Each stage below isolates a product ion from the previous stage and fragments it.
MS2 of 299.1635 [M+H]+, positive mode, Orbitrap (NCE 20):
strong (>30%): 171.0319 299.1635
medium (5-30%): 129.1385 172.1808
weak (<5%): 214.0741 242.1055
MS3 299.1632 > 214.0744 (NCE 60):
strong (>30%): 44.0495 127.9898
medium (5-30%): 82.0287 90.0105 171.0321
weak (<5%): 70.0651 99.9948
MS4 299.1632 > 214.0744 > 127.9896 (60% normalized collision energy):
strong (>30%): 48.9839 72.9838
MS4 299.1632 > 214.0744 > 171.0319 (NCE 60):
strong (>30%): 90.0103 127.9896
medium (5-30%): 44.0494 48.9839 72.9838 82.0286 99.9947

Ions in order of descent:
C14H24ClN4O+ -(C5H11N)-> C9H13ClN3O+ -(C4H10N2)-> C5H3ClNO+
C14H24ClN4O+ -(C5H11N)-> C9H13ClN3O+ -(C2H5N)-> C7H8ClN2O+
Formula: C14H23ClN4O
Smiles: CN1CCN(CCNC(=O)c2cc(Cl)c[nH]2)CC1(C)C
